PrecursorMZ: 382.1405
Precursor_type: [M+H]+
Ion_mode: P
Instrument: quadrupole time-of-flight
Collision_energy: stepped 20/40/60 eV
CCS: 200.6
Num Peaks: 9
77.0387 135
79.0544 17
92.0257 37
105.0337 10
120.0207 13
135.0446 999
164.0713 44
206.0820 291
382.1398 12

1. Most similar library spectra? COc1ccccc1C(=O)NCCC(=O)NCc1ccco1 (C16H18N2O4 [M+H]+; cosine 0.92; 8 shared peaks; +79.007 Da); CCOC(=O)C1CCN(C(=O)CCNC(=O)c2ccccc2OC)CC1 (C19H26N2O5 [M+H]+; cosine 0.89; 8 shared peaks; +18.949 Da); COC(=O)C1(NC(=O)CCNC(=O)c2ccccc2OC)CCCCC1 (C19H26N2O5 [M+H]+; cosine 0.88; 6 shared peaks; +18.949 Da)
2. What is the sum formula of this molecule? C20H19N3O5
3. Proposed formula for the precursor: C20H20N3O5+
4. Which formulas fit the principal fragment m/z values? 206.0820 C11H12NO3+; 164.0713 C9H10NO2+; 135.0446 C8H7O2+; 77.0387 C6H5+
5. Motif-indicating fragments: 135.0446 = methylenedioxybenzyl or methoxybenzoyl; 77.0387 = phenyl
6. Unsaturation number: 13
7. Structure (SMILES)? COc1ccccc1C(=O)NCCC(=O)Nc1ccc2c(c1)C(=O)N(C)C2=O
